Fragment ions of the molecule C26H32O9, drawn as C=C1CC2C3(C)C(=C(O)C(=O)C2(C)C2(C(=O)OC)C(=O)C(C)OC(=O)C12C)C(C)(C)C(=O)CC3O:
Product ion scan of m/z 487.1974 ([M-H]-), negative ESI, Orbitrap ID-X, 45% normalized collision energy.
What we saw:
{"Mz": [171.0293, 177.0549, 197.0445, 223.0600, 245.1168, 323.1631, 326.1501, 339.1576, 341.1733, 367.1524, 443.1694, 487.1957], "int": [43, 20, 22, 30, 47, 96, 27, 100, 43, 31, 28, 29], "ann": ["C7H7O5-", "C10H9O3-", "C9H9O5-", "C11H11O5-", "C15H17O3-", "C21H23O3-", "C20H22O4-", "C21H23O4-", "C21H25O4-", "C22H23O5-", "C24H27O8-", "C26H31O9-"]}
